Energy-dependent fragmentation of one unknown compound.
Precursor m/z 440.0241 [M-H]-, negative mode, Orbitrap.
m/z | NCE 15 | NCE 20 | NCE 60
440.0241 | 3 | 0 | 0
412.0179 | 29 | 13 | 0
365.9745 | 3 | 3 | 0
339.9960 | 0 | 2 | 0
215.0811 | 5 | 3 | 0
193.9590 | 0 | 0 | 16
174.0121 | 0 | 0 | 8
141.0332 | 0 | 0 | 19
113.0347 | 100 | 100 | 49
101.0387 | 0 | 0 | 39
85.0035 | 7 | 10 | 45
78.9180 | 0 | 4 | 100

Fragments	412.0179 C20H15BrNO4-, 113.0347 C4H5N2O2-
Formula	C20H16BrN3O4
Smiles	CCOC(=O)C1=NNC2(c3ccccc3)C(=O)N(c3cccc(Br)c3)C(=O)C12
